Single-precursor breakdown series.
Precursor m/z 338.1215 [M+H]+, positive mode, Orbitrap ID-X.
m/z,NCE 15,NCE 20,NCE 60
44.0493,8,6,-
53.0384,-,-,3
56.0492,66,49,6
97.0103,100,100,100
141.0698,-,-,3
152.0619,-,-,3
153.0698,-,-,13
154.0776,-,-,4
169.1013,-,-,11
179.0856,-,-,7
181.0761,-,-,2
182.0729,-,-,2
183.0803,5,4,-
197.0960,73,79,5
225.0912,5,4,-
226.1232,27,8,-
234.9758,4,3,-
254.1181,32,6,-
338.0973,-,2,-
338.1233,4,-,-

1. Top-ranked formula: C20H19NO2S
2. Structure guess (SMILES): CC(Oc1ccc(-c2ccccc2)cc1)C(=O)NCc1cccs1
